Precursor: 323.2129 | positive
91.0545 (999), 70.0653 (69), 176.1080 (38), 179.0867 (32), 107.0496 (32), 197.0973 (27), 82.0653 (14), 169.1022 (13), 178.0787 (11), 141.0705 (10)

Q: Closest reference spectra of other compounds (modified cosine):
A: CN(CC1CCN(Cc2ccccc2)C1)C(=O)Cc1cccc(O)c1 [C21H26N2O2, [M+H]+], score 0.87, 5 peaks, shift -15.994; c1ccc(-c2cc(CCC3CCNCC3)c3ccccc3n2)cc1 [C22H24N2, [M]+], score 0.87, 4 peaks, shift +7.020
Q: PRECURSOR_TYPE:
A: [M+H]+
Q: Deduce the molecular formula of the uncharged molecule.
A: C21H26N2O
Q: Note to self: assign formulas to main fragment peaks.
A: 179.0867 C14H11+, 107.0496 C7H7O+, 91.0545 C7H7+, 70.0653 C4H8N+
Q: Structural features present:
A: secondary amine; tertiary amine; benzene ring; piperidine
Q: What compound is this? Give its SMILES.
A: c1ccc(COc2ccccc2CNC2CN3CCC2CC3)cc1
Q: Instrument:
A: Orbitrap ID-X
Q: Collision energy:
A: 60% (normalized)
